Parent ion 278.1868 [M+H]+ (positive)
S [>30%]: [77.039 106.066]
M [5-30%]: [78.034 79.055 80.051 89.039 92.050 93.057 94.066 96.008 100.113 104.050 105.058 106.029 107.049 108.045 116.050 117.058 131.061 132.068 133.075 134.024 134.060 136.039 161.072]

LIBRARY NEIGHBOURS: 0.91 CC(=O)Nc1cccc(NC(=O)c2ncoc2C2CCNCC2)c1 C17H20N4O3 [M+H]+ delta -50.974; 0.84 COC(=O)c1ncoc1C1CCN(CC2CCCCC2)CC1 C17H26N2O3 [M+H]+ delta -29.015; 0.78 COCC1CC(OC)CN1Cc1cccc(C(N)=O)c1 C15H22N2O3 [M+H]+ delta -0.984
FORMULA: C15H23N3O2
FRAGMENTS: 134.060 C8H8NO+, 117.058 C8H7N+, 116.050 C8H6N+, 106.066 C7H8N+, 79.055 C6H7+
SMILES: C1CC(c2ocnc2C(=O)N2CCC(C)(C)C2)CCN1
INSTRUMENT: Bruker timsTOF Pro 2
COLLISION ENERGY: 60 eV
CCS: 166.9
